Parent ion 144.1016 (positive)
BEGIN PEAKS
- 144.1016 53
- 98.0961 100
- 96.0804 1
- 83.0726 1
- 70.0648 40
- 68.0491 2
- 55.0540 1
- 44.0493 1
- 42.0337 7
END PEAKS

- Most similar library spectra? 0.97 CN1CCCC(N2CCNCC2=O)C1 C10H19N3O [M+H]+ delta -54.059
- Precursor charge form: [M+H]+
- Formulas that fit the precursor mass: C7H13NO2 (-2.1 ppm)
- Based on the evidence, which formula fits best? C7H13NO2
- Any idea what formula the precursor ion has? C7H14NO2+
- Loss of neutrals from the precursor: CH2O2 (formic acid (or H2O + CO)) to 98.0961
- Structure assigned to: 1-Methylpiperidine-2-carboxylic acid
- Tentative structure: CN1CCCCC1C(=O)O
- Which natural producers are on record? Erythrochiton brasiliensis
- Instrument: Orbitrap ID-X
- Energy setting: stepped or merged NCE 20/30/60
